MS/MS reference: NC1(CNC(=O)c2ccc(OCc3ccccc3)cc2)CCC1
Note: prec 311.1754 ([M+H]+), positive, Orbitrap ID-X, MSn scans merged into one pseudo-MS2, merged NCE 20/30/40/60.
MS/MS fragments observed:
**tall, over 30%** 91.0541 [C7H7+]; 211.0755 [C14H11O2+]
**medium, 5 to 30%** 65.0385 [C5H5+]; 294.1491 [C19H20NO2+]; 311.1757 [C19H23N2O2+]
**short, up to 5%** 84.0807 [C5H10N+]; 63.0229 [C5H3+]; 51.0229 [C4H3+]
